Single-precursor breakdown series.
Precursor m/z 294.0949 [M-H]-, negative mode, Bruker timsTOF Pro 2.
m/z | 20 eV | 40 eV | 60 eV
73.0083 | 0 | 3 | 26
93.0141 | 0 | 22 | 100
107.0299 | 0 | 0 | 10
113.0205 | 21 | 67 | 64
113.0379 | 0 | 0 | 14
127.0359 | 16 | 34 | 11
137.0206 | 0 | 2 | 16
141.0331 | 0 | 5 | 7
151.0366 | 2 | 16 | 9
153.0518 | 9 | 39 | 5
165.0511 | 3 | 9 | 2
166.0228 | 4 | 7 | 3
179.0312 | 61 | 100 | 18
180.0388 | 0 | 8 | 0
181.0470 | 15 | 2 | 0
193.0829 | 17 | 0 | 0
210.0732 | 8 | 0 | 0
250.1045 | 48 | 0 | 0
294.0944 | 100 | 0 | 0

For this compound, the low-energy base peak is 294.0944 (C15H14F2NO3-) and the high-energy base peak is 93.0141 (C6H2F-).
Q: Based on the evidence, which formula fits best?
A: C15H15F2NO3
Q: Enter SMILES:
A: C1C(C(=O)N(CC(=O)O)C2CC2)C1c1ccc(F)c(F)c1
